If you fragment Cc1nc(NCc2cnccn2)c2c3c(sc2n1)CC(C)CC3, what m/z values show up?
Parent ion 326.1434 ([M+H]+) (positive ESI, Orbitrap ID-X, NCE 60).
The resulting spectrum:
```
66.034(9),
93.045(14),
111.055(33),
150.024(100),
177.048(10),
191.051(25),
192.072(20),
204.059(14),
205.079(9),
217.080(35),
218.075(81),
219.095(43),
232.091(24),
233.098(24),
243.070(42),
246.106(18),
267.070(12),
284.097(29),
309.117(15),
326.144(71)
```
